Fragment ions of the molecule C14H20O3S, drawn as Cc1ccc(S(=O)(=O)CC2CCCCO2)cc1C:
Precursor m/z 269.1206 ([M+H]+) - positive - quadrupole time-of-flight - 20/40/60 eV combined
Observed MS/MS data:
| m/z | rel. int. |
|---|---|
| 77.0393 | 26 |
| 79.0549 | 47 |
| 81.0706 | 73 |
| 91.0549 | 40 |
| 105.0704 | 40 |
| 107.0861 | 31 |
| 153.0374 | 84 |
| 171.0479 | 100 |
